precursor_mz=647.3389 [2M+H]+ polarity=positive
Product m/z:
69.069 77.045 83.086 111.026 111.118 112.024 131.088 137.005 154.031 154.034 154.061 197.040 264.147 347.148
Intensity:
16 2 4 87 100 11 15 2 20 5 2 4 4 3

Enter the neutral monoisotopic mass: 323.1667
Elemental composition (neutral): C16H25N3O2S
Main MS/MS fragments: 154.031 C7H8NOS+; 111.118 C8H15+; 111.026 C6H7S+; 83.086 C6H11+; 69.069 C5H9+
Inferred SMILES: CC1CCC(C)(NC(=O)CC(NC(N)=O)c2cccs2)CC1
Instrument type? Bruker timsTOF Pro 2
Collision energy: 60 eV
Collision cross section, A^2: 251.7
